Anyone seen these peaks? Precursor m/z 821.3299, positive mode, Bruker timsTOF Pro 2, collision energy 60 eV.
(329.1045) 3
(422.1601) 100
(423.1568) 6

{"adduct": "[2M+Na]+", "formula": "C23H21N5O2", "groups": "amide, urea, benzene ring, pyrazole", "smiles": "C(=O)(Nc1ccccc1)Nc1ccc(C)c(NC(=O)Cn2cc3ccccc3n2)c1", "name": "2-(2H-indazol-2-yl)-N-{2-methyl-5-[(phenylcarbamoyl)amino]phenyl}acetamide"}
